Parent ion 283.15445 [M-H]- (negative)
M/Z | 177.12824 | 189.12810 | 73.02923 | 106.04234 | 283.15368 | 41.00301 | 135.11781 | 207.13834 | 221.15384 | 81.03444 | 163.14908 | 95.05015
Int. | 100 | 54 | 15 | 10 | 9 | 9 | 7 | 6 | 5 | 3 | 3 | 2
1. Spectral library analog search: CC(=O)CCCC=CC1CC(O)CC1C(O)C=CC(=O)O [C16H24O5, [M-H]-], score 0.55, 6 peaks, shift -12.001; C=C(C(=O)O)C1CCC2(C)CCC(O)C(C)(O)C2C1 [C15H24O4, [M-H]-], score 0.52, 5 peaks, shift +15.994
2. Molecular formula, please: C15H24O5
3. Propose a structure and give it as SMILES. OC(=O)C(CO)C(C=CC=CCCC)CCC(=O)OC
4. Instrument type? Orbitrap ID-X, MSn scans merged into one pseudo-MS2
5. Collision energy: NCE 20/30/40/60 merged
